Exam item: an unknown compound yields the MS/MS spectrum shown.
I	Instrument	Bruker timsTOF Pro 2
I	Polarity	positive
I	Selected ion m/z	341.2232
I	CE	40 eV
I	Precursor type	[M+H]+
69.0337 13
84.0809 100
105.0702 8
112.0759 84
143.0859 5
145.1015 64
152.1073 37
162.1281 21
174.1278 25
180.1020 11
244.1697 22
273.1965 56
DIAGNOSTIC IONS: 84.0809 = tetrahydropyridinium (piperidine type)
FORMULA: C21H28N2O2
SMILES: Cc1ccccc1CC1CN(C(=O)C2CCCN(C(=O)C3CC3)C2)C1
